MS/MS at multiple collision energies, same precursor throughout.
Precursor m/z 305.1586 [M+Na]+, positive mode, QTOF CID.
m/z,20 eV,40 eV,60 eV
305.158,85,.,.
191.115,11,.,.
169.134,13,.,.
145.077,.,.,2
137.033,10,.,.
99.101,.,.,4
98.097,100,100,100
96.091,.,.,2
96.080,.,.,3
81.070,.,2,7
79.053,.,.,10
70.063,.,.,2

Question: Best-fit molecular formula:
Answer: C13H22N4O3
Question: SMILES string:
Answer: CCNC(=O)N1CCCCCC1c1noc(COC)n1
